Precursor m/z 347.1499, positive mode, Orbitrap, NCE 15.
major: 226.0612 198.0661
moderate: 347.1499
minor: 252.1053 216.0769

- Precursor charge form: [M+H]+
- What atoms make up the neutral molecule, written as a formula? C20H18N4O2
- Determine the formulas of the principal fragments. 226.0612 C12H8N3O2+, 198.0661 C11H8N3O+
- Structural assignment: O=C(Cn1c(-c2nnco2)cc2ccccc21)NCCc1ccccc1
